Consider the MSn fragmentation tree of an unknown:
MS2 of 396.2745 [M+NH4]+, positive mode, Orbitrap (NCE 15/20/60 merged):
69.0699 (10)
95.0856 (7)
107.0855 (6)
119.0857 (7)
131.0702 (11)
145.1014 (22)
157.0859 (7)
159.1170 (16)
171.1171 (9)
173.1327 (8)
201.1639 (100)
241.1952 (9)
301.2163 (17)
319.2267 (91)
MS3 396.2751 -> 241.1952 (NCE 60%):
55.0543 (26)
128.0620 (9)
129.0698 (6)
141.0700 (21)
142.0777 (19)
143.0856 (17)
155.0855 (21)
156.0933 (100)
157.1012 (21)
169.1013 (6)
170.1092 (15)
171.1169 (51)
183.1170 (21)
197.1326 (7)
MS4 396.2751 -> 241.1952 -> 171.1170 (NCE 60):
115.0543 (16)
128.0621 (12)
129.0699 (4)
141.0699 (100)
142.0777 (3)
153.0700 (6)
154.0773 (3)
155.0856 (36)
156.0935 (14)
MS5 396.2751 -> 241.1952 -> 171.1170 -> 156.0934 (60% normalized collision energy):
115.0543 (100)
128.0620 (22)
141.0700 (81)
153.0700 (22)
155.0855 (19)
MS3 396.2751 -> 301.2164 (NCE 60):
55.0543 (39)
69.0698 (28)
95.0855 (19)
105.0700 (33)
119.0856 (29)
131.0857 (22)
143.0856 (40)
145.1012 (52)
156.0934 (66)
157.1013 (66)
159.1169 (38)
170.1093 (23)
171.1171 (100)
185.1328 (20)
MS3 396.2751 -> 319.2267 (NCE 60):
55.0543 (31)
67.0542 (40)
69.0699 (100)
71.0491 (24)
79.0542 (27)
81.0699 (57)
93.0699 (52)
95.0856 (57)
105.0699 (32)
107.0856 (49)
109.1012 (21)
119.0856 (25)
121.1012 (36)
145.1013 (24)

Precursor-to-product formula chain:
C22H38NO5+ -(C4H13NO5)-> C18H25+ -(C5H10)-> C13H15+ -(CH3)-> C12H12+
C22H38NO5+ -(C2H9NO3)-> C20H29O2+
C22H38NO5+ -(C2H7NO2)-> C20H31O3+
1. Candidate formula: C22H34O5
2. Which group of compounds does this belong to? Diterpenoids
3. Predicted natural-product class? Terpenoids; Diterpenoids
4. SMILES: CC1(C)CCCC2(C)C1CC=C(COC(C)=O)C21CCC(C)(CC(=O)O)O1
5. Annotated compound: 17-Acetoxygrindelic acid
6. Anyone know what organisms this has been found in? Grindelia hirsutula, Grindelia camporum, among others
